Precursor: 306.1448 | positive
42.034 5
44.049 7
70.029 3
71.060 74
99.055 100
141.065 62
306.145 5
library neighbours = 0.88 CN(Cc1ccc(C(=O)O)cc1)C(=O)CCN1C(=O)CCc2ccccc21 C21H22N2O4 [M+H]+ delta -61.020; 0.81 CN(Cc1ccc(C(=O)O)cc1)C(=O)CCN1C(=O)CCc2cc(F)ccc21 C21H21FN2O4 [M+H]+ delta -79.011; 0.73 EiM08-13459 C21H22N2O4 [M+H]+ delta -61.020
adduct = [M+H]+
formula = C15H19N3O4
fragments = 141.065 C6H9N2O2+; 99.055 C4H7N2O+; 71.060 C3H7N2+; 44.049 C2H6N+; 42.034 C2H4N+
groups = ester; amide; lactam; secondary amine; benzene ring; piperazine
smiles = CCOC(=O)c1ccccc1NC(=O)CC1NCCNC1=O
instrument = Orbitrap ID-X, MSn scans merged into one pseudo-MS2
collision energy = NCE 15/20/40/60 merged
